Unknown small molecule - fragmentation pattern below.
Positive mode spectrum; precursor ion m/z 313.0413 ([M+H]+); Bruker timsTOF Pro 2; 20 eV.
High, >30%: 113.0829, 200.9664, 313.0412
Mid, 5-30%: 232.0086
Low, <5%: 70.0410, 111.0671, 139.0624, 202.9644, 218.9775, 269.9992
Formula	C10H13BrN6O
Smiles	CCc1n[nH]c(C(=O)N(C)Cc2nnc[nH]2)c1Br
